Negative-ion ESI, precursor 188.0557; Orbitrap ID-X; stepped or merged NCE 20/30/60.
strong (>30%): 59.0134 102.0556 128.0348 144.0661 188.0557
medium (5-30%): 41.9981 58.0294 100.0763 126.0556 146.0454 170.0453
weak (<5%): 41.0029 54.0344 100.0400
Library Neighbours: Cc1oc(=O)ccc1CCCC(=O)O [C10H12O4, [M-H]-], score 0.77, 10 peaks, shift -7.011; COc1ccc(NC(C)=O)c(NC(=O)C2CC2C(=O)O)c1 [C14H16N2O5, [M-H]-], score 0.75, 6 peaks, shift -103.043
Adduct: [M-H]-
Formula: C7H11NO5
Fragments: 128.0348 C5H6NO3-; 102.0556 C4H8NO2-; 59.0134 C2H3O2-
Diagnostic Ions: 59.0134 = acetate or sugar cross-ring ion, 41.9981 = cyanate
Smiles: CC(=O)NC(CCC(=O)O)C(=O)O
Name: N-Acetyl-L-glutamic acid
